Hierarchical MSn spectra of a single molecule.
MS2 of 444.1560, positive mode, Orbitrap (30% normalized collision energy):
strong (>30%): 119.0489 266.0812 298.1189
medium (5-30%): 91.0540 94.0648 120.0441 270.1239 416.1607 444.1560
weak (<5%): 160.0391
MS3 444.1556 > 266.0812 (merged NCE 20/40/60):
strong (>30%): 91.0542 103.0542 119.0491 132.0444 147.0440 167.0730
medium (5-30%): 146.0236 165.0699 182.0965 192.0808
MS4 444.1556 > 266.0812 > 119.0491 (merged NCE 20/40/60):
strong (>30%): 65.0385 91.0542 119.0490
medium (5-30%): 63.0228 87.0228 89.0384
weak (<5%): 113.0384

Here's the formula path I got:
C25H22N3O5+ -(C9H10N2O2)-> C16H12NO3+ -(C8H5NO2)-> C8H7O+
1. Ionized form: [M+H]+
2. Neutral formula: C25H21N3O5
3. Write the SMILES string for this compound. CC1Oc2ccc(NC(=O)c3cccc(NC(=O)C4Cc5ccccc5O4)c3)cc2NC1=O
